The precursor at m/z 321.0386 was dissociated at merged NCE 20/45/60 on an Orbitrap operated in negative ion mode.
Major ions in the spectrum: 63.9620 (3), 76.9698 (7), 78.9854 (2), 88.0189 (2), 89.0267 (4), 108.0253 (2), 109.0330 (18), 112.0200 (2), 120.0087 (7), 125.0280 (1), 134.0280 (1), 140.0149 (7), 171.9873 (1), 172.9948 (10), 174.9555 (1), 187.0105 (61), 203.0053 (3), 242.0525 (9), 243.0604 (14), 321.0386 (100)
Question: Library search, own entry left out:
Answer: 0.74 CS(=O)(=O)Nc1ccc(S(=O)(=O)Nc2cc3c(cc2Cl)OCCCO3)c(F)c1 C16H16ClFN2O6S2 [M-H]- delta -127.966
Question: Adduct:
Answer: [M-H]-
Question: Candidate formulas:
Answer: C11H15FN2O4S2 (+0.5 ppm), C11H15O9P (+1.6 ppm), C12H11FN6S2 (-3.7 ppm), C8H13F3N2O6S (+3.8 ppm), C9H20FO5PS2 (-4.7 ppm); 47 CHNOPSFCl formulas within 5 ppm
Question: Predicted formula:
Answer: C11H15FN2O4S2
Question: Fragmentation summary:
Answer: 243.0604 C10H12FN2O2S-; 242.0525 C10H11FN2O2S-; 89.0267 C6H3N-; 76.9698 CHO2S-
Question: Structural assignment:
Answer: CS(=O)(=O)Nc1ccc(S(=O)(=O)N2CCCC2)c(F)c1
